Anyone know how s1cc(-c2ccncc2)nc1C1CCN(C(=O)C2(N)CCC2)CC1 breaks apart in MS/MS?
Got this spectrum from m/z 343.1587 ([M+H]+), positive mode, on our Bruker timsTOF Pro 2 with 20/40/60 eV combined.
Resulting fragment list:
over 30% | 246.107 [C13H16N3S+]
5 to 30% | 136.023 [C7H6NS+]; 163.033 [C8H7N2S+]; 189.049 [C10H9N2S+]; 203.064 [C11H11N2S+]; 229.080 [C13H13N2S+]; 244.091 [C13H14N3S+]; 274.102 [C14H16N3OS+]; 315.128 [C16H19N4OS+]; 325.149 [C18H21N4S+]; 343.159 [C18H23N4OS+]
up to 5% | 82.066 [C5H8N+]; 104.050 [C7H6N+]; 163.124 [C10H15N2+]; 201.048 [C11H9N2S+]; 215.064 [C12H11N2S+]; 308.123 [C18H18N3S+]
Collision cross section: 189.4
